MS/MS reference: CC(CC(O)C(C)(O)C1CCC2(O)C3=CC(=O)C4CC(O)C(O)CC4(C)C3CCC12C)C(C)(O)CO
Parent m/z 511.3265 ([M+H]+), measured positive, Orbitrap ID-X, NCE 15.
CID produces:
- 129.0904[9]
- 209.1544[7]
- 303.1961[17]
- 347.2220[21]
- 371.2219[43]
- 373.2378[13]
- 399.2535[37]
- 439.2839[21]
- 457.2953[100]
- 475.3058[66]
- 493.3150[7]
- 511.3262[12]
